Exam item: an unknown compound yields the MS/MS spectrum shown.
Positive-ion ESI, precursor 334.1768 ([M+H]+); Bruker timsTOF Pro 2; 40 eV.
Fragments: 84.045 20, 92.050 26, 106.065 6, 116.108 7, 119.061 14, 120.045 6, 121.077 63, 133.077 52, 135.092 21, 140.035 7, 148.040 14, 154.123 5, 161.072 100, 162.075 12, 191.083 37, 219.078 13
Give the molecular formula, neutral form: C17H23N3O4. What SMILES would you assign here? CC1COCCCN1C(=O)C1OCC(=O)N(C)C1c1cccnc1.
